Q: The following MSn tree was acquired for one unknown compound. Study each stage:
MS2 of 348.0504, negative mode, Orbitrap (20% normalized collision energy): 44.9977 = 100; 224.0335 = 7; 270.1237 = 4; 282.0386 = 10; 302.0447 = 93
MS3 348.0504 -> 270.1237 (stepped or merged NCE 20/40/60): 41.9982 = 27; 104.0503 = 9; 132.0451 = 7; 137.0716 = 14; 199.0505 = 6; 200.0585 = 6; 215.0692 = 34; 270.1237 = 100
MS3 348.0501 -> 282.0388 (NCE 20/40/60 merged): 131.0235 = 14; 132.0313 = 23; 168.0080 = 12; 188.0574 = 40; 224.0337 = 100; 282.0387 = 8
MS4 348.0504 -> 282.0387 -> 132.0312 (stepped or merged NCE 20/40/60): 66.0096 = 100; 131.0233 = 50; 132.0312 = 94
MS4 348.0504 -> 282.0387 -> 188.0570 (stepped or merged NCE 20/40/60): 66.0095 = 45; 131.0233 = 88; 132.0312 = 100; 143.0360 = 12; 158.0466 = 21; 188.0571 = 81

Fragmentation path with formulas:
C11H12ClFN5O5- -(CH3FO2)-> C10H9ClN5O3- -(C5H7ClO3)-> C5H2N5-
C11H12ClFN5O5- -(CH3FO2)-> C10H9ClN5O3- -(C2H3ClO2)-> C8H6N5O-
ADDUCT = [M+HCOO]-
FORMULA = C10H11ClFN5O3
SMILES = Nc1nc(Cl)nc2c1ncn2C1OC(CO)C(O)C1F
NAME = Clofarabine
